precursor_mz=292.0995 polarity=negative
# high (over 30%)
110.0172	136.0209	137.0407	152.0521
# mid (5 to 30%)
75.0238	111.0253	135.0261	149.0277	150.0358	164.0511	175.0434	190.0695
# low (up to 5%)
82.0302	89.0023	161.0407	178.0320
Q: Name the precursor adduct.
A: [M-H]-
Q: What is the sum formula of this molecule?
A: C15H16FNO4
Q: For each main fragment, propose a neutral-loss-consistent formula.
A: 152.0521 C8H7FNO-, 150.0358 C8H5FNO-, 137.0407 C8H6FO-, 135.0261 C8H4FO-, 111.0253 C6H4FO-, 110.0172 C6H3FO-, 89.0023 C6HO-, 75.0238 C6H3-
Q: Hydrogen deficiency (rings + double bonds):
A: 8
Q: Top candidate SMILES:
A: COc1ccc(C(C)NCc2ccc(C(=O)O)o2)cc1F
Q: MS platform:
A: Bruker timsTOF Pro 2
Q: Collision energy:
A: 60 eV
Q: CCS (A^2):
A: 168.1
